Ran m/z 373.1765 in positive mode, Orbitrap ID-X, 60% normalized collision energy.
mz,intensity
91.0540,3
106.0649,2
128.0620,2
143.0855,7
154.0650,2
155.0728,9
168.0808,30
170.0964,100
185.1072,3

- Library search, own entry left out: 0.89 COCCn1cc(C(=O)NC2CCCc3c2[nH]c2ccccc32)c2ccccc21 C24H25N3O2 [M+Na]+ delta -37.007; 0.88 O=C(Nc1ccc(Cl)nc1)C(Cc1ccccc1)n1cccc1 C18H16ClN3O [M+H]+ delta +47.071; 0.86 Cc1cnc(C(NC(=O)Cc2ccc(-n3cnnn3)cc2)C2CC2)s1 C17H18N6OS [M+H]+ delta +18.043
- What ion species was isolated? [M+H]+
- Possible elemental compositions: C15H27F3N2O3S (-0.6 ppm), C21H20N6O (-1.7 ppm), C12H28N4O7S (+3.6 ppm), C12H29ClN6O3S (-4.9 ppm); 39 CHNOPSFCl formulas within 5 ppm
- Which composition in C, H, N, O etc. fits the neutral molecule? C21H20N6O
- Fragment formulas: 170.0964 C12H12N+, 168.0808 C12H10N+, 155.0728 C11H9N+, 143.0855 C11H11+, 91.0540 C7H7+
- Identify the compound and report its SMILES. C1(NC(=O)C(c2ccccc2)n2cnnn2)CCCc2c1[nH]c1ccccc21
